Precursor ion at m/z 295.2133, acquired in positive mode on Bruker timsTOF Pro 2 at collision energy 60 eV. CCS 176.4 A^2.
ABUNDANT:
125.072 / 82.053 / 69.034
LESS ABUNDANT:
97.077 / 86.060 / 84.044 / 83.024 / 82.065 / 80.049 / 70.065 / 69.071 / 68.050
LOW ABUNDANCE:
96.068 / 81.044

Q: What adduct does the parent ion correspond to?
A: [M+H]+
Q: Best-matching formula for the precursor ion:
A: C15H27N4O2+
Q: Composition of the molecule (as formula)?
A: C15H26N4O2
Q: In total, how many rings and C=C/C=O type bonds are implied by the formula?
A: 5
Q: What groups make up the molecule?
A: urea
Q: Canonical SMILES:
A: CCC1(CNC(=O)NCCCc2nc(C)no2)CCCC1
